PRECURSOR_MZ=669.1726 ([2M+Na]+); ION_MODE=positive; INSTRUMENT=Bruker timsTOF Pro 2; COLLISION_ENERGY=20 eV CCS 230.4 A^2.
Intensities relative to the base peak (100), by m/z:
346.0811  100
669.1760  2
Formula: C12H16F3N3O2S
Precursor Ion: C24H32F6N6NaO4S2+
